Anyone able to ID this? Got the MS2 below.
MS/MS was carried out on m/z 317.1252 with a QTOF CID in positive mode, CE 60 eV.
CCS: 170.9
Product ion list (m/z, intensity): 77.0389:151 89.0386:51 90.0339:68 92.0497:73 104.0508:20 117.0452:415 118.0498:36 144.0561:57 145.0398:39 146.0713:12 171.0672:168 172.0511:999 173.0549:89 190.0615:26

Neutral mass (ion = [M+H]+): 317.1252 - 1.0073 = 316.1179 Da.
For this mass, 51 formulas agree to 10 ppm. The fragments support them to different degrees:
C12H17FN4O5 -1.2 ppm, 94%
C15H16N4O4 +2.4 ppm, 100%
C13H21N2O5P -2.8 ppm, 98%
Top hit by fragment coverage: C15H16N4O4 [+2.4 ppm, RDBE 10]
Interpreting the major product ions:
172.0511 C9H6N3O+, loss of C6H11NO3
171.0672 C9H7N4+, loss of C6H10O4
144.0561 C8H6N3+, loss of C7H11NO4
77.0389 C6H5+, loss of C9H12N4O4; phenyl
In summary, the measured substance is O=C(O)CC1COCCN1C(=O)c1ncn(-c2ccccc2)n1, of composition C15H16N4O4.
